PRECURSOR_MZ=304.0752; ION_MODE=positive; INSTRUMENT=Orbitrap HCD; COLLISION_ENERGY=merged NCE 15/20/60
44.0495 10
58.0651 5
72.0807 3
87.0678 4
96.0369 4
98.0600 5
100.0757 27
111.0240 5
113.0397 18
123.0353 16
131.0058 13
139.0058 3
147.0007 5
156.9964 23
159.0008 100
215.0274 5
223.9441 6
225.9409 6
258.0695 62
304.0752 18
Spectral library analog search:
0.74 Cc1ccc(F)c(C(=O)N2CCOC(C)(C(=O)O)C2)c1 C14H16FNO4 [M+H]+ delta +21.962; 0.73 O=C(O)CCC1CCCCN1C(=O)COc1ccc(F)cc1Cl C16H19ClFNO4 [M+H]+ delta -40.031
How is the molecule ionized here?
[M+H]+
So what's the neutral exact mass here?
303.0674
What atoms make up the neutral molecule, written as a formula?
C13H15ClFNO4
Neutral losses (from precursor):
CH2O2 (formic acid (or H2O + CO)) to 258.0695
Best-matching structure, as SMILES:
C(CCN(C)C(=O)COc1ccc(F)cc1Cl)C(=O)O
